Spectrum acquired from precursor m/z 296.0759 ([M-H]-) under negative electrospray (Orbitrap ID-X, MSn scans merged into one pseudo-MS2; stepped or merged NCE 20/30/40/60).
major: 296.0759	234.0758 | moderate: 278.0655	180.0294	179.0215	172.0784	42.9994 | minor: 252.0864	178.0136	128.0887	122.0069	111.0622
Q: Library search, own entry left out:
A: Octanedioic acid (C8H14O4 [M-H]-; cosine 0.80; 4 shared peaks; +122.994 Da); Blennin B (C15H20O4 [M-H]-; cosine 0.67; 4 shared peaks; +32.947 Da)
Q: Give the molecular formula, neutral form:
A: C12H16BNO5S
Q: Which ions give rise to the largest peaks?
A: 278.0655 C12H13BNO4S-; 234.0758 C11H13BNO2S-; 180.0294 C7H7BNO2S-; 179.0215 C7H6BNO2S-; 42.9994 BO2-
Q: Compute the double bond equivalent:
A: 6
Q: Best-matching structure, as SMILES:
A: O=C(O)CC1CCC(NC(=O)Cc2cccs2)B(O)O1
Q: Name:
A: Vaborbactam
